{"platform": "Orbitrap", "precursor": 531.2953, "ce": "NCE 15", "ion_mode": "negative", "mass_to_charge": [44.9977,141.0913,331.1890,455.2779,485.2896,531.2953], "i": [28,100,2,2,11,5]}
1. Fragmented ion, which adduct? [M+HCOO]-
2. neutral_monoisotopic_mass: 486.2981
3. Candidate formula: C29H42O6
4. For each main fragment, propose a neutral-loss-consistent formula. 485.2896 C29H41O6-, 141.0913 C8H13O2-, 44.9977 CHO2-
5. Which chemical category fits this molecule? Pregnane steroids
6. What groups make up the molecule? ester, ketone, alcohol, steroid-type tetracycle
7. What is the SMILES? CC12CCC(=O)C=C1CCC1C2C(O)CC2(C)C1CCC2(O)C(=O)COC(=O)CCC1CCCC1
8. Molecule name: Hydrocortisone cypionate
